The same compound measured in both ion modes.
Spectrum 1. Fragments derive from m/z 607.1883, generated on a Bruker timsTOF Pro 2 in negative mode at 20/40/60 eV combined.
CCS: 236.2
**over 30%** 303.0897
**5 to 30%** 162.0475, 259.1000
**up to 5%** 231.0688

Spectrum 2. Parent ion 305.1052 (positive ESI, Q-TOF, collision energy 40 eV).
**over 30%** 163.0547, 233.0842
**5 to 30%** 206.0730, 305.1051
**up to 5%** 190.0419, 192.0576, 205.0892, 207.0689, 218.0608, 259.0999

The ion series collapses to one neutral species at 304.0978 from 607.1883 as [2M-H]-; 304.0979 from 305.1052 as [M+H]+.
- MolecularFormula: C14H13FN4O3
- Fragment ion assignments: from the [M+H]+ precursor, 233.0842 C11H10FN4O+, 207.0689 C9H8FN4O+, 190.0419 C9H5FN3O+
- Structure, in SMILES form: O=C(NC1CC(C(=O)O)C1)c1ccc(-n2cncn2)c(F)c1
- Known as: (1s,3s)-3-[3-fluoro-4-(1H-1,2,4-triazol-1-yl)benzamido]cyclobutane-1-carboxylic acid
